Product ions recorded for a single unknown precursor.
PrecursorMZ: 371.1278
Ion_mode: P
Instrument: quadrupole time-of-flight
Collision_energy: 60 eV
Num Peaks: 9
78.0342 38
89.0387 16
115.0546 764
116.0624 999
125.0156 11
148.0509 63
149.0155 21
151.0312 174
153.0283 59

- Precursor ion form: [M+H]+
- Write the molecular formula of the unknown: C19H19ClN4O2
- Structure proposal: O=C(NCCCn1nc2ccccn2c1=O)C1(c2cccc(Cl)c2)CC1
